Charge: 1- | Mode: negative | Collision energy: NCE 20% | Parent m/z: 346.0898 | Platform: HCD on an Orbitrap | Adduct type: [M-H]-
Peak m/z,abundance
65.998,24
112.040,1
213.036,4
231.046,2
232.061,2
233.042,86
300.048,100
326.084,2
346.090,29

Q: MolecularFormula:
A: C18H15F2NO4
Q: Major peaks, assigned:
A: 300.048 C16H8F2NO3-; 233.042 C13H7F2O2-; 213.036 C13H6FO2-; 65.998 C3NO-
Q: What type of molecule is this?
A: Phenylpropanoids and polyketides > Neoflavonoids
Q: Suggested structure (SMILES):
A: CCOC(=O)C1=C(N)Oc2cc(O)ccc2C1c1ccc(F)cc1F
